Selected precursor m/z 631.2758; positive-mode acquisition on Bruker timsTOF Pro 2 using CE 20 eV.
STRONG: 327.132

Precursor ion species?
[2M+Na]+
What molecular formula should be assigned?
C16H20N2O4
Precursor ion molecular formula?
C32H40N4NaO8+
Assign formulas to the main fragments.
327.132 C16H20N2NaO4+
